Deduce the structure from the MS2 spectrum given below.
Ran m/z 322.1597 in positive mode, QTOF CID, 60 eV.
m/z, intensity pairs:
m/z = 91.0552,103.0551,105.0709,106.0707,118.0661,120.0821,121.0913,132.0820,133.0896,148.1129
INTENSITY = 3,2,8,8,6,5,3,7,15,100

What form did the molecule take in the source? [M+H]+. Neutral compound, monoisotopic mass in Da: 321.1511. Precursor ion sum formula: C16H24N3O2S+. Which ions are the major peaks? 148.1129 C10H14N+, 118.0661 C8H8N+, 105.0709 C8H9+. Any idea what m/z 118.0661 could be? C8H8N+. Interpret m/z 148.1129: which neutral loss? C6H10N2O2S. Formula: C16H23N3O2S. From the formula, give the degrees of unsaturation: 7. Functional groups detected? aniline nitrogen; sulfonamide; benzene ring; imidazole. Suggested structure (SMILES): Cc1ccc(C)c(N(C(C)C)S(=O)(=O)c2cn(C)c(C)n2)c1.
